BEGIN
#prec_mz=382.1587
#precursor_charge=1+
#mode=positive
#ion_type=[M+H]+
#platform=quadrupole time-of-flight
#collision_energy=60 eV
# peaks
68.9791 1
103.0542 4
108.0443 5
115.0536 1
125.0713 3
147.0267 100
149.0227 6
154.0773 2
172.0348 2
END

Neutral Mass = 381.1511
Precursor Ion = C21H24N3O2S+
Fragments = 147.0267 C9H7S+, 125.0713 C6H9N2O+, 108.0443 C6H6NO+
Formula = C21H23N3O2S
Rdbe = 12
Groups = amide; tertiary amine; benzene ring; pyridine; pyrrolidine; thiophene
Smiles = CC(=O)NCc1cc(OC2CCN(Cc3cc4ccccc4s3)C2)ccn1
